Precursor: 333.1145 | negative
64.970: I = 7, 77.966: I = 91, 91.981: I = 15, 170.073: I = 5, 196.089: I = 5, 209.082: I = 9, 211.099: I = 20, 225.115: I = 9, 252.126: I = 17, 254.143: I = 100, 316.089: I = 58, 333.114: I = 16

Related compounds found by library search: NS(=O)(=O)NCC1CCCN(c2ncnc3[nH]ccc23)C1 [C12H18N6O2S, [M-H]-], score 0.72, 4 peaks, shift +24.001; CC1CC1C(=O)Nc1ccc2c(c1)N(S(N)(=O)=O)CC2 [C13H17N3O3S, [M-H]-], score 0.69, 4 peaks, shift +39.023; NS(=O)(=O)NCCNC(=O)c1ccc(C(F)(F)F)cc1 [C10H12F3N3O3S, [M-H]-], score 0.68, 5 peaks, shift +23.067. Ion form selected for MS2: [M-H]-. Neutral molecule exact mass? 334.1212. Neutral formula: C14H18N6O2S. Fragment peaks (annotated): 316.089 C14H14N5O2S-, 254.143 C14H16N5-, 252.126 C14H14N5-, 225.115 C13H13N4-, 196.089 C12H10N3-, 91.981 CH2NO2S-, 77.966 NO2S-, 64.970 HO2S-. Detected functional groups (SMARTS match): sulfonamide, pyridine, pyrimidine. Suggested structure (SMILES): NS(=O)(=O)NCCNc1nc(-c2cccnc2)nc2c1CCC2. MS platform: Bruker timsTOF Pro 2. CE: 20/40/60 eV combined. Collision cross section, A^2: 182.0.
